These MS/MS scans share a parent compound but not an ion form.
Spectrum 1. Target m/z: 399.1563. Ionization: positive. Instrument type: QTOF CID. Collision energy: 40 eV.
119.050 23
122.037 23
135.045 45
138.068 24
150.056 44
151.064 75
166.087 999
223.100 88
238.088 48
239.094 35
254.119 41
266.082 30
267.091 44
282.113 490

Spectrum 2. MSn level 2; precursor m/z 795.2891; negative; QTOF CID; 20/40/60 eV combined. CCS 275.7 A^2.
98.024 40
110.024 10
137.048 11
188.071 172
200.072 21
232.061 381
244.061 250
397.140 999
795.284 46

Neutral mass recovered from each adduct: 398.1490 from 399.1563 as [M+H]+, 398.1482 from 795.2891 as [2M-H]-.
Q: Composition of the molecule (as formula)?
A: C21H22N2O6
Q: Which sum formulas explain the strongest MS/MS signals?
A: from the [M+H]+ precursor, 166.087 C9H12NO2+, 151.064 C8H9NO2+, 150.056 C8H8NO2+, 135.045 C8H7O2+
Q: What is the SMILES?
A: N1(c2ccc(OC)c(OC)c2)CC(C(=O)NCc2cccc(C(=O)O)c2)CC1=O
